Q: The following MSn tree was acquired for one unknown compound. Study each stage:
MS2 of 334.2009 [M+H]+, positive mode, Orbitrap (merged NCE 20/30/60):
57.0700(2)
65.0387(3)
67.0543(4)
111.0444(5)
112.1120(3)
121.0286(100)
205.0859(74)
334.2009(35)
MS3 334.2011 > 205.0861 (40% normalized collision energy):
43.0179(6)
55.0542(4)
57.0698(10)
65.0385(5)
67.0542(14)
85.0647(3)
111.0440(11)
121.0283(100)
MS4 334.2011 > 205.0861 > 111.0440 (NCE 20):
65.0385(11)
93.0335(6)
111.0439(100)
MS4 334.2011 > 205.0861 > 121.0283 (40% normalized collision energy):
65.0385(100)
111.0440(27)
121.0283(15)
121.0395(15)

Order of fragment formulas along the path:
C19H28NO4+ -(C7H15NO)-> C12H13O3+ -(C6H6O)-> C6H7O2+
C19H28NO4+ -(C7H15NO)-> C12H13O3+ -(C5H8O)-> C7H5O2+
FORMULA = C19H27NO4
SMILES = CC1(CO)CCCN(C(=O)c2ccc(OC3CCOCC3)cc2)C1
